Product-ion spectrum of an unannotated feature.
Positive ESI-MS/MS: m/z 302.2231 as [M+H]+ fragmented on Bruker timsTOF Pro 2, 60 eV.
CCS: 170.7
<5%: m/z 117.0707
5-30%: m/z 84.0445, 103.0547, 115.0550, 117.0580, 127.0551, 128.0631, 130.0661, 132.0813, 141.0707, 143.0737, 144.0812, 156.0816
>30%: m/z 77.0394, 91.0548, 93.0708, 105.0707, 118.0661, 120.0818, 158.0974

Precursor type [M+H]+; M(neutral) = 302.2231 - 1.0073 = 301.2158 Da.
Against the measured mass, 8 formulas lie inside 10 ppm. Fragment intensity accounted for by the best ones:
C18H27N3O +1.4 ppm, 100%
C15H28FN3O2 -2.4 ppm, 20%
C11H24FN9 +6.5 ppm, 67%
The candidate C18H27N3O wins on explained fragment intensity; error +1.4 ppm, RDBE 7.
Main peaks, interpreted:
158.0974 C11H12N+, loss of C7H16N2O
128.0631 C10H8+, loss of C8H20N3O
120.0818 C8H10N+, loss of C10H18N2O
118.0661 C8H8N+, loss of C10H20N2O
117.0580 C8H7N+, loss of C10H21N2O
105.0707 C8H9+, loss of C10H19N3O
93.0708 C7H9+, loss of C11H19N3O
91.0548 C7H7+, loss of C11H21N3O; benzyl/tropylium
77.0394 C6H5+, loss of C12H23N3O; phenyl
Substructure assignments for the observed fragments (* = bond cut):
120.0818 *Cc1ccccc1CN*
118.0661 *Cc1ccccc1CN*
117.0580 *Cc1ccccc1CN*
105.0707 *Cc1ccccc1C*
Matched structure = 1-amino-N-({2-[(2-methylpiperidin-1-yl)methyl]phenyl}methyl)cyclopropane-1-carboxamide, C18H27N3O, CC1CCCCN1Cc1ccccc1CNC(=O)C1(N)CC1
